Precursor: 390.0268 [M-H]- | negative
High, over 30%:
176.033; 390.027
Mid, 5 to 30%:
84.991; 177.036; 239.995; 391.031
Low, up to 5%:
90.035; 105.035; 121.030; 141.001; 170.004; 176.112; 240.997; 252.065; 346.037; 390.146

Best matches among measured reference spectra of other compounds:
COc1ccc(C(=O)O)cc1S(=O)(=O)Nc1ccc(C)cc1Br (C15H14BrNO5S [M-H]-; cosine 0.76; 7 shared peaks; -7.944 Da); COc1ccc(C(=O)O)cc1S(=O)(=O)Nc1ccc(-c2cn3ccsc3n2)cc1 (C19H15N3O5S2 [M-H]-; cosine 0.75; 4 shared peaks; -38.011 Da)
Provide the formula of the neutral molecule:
C15H12F3NO6S
Neutral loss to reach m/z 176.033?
C8H6O5S
What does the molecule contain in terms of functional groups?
carboxylic acid, methoxy, aniline nitrogen, sulfonamide, benzene ring, trifluoromethyl
Please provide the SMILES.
COc1ccc(C(=O)O)cc1S(=O)(=O)Nc1ccccc1OC(F)(F)F
MS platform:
Bruker timsTOF Pro 2
Collision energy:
20/40/60 eV combined
CCS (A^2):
175.2
